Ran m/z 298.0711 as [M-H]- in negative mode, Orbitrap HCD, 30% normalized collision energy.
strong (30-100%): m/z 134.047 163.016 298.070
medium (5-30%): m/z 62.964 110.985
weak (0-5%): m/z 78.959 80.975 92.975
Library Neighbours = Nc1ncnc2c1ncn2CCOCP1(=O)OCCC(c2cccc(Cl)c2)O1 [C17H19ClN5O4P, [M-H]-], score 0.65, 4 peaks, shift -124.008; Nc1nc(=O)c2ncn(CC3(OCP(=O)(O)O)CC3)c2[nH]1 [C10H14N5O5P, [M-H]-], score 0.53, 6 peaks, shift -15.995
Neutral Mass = 299.0783
Candidate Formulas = C10H14N5O4P (+0.1 ppm), C9H16ClF2N5S (+0.3 ppm), C11H22ClNO2S2 (+1.1 ppm), C8H15ClFN5O4 (-4.3 ppm); 21 CHNOPSFCl formulas within 5 ppm
Formula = C10H14N5O4P
Precursor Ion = C10H13N5O4P-
Fragments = 163.016 C5H8O4P-, 134.047 C5H4N5-, 110.985 CH4O4P-
Name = Besifovir
Smiles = Nc1ncc2ncn(CC3(OCP(=O)(O)O)CC3)c2n1
